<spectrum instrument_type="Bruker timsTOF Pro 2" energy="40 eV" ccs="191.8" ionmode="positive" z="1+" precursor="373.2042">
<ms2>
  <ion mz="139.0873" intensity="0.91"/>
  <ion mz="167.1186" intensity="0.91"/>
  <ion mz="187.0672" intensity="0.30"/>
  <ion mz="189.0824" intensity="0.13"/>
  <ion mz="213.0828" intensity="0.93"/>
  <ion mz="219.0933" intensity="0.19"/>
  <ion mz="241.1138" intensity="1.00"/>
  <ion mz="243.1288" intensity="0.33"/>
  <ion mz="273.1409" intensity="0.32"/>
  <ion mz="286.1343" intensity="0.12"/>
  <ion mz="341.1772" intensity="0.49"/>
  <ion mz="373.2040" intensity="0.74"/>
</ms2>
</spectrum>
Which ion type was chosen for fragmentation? [M+H]+
From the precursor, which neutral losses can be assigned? CH4O (methanol) to 341.1772
What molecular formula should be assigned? C20H25FN4O2
Which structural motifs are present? methoxy; aniline nitrogen; urea; benzene ring; pyridine; piperidine; aryl fluoride
Propose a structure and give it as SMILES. COCc1cc(N2CCC(N3CCCNC3=O)CC2)c2cc(F)ccc2n1
Compound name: 1-{1-[6-fluoro-2-(methoxymethyl)quinolin-4-yl]piperidin-4-yl}-1,3-diazinan-2-one
